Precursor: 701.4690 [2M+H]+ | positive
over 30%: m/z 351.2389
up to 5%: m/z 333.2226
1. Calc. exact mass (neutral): 350.2318
2. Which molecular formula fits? C18H30N4O3
3. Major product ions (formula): 351.2389 C18H31N4O3+
4. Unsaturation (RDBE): 6
5. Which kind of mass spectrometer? Bruker timsTOF Pro 2
6. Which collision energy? 40 eV
7. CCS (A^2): 280.6
